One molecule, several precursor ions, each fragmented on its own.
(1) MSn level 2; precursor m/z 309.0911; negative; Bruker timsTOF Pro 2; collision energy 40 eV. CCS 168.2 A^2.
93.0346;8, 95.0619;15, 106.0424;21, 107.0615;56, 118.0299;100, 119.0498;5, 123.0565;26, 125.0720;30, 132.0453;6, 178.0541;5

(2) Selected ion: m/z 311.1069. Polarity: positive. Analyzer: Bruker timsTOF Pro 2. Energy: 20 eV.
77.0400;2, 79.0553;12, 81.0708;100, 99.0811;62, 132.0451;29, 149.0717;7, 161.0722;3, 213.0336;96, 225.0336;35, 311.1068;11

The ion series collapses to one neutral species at 310.0984 from 309.0911 as [M-H]-; 310.0996 from 311.1069 as [M+H]+.
Formula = C14H18N2O4S
Fragments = from the [M-H]- precursor, 178.0541 C6H12NO3S-, 132.0453 C8H6NO-, 118.0299 C7H4NO-
Smiles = O=S(=O)(Cc1noc2ccccc12)NC1CCCOCC1
Name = 1-(1,2-benzoxazol-3-yl)-N-(oxepan-4-yl)methanesulfonamide
